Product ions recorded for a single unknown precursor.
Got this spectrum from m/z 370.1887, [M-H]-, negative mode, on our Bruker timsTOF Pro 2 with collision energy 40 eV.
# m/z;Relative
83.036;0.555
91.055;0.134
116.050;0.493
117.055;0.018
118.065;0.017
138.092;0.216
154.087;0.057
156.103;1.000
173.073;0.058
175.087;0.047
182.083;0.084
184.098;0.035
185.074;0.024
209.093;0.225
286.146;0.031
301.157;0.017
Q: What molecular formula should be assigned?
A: C19H25N5O3
Q: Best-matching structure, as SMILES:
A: Cc1nnnn1C(Cc1ccccc1)C(=O)N1CCCC(CCC(=O)O)C1
Q: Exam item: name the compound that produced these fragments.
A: 3-{1-[2-(5-methyl-1H-1,2,3,4-tetrazol-1-yl)-3-phenylpropanoyl]piperidin-3-yl}propanoic acid
